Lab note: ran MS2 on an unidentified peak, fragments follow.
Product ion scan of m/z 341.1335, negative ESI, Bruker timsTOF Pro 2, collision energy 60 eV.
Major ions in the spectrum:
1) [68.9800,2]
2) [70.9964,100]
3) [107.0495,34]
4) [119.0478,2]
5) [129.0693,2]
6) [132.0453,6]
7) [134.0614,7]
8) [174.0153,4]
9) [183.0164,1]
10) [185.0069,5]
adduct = [M-H]-
formula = C19H22N2O2S
smiles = Cc1cccc2c1OCCC2NC(=O)c1sc(CC2CC2)nc1C
name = 2-(cyclopropylmethyl)-4-methyl-N-[(4R)-8-methyl-3,4-dihydro-2H-1-benzopyran-4-yl]-1,3-thiazole-5-carboxamide
